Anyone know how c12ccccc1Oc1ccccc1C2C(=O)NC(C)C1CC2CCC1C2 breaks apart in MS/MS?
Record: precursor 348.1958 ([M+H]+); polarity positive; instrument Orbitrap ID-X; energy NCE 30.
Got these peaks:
67.0540 8 C5H7+
81.0696 31 C6H9+
123.1166 15 C9H15+
181.0646 100 C13H9O+
226.0862 61 C14H12NO2+
348.1949 38 C23H26NO2+
